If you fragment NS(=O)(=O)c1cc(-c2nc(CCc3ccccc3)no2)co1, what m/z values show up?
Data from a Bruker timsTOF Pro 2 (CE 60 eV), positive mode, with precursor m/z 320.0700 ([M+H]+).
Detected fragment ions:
peak_mz|height|Ion
63.9847|10|H2NOS+
77.0379|36|C6H5+
77.0407|13|
79.9786|6|H2NO2S+
82.0289|16|C4H4NO+
83.0128|44|
94.0037|9|
94.0057|7|
95.0132|13|
103.0537|35|C8H7+
106.0655|47|
128.0500|12|
128.9635|11|C4HO3S+
130.0591|6|
130.0651|49|
142.0666|10|
147.0914|19|C9H11N2+
148.0757|7|
156.9594|43|
173.9861|100|
CCS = 177.4
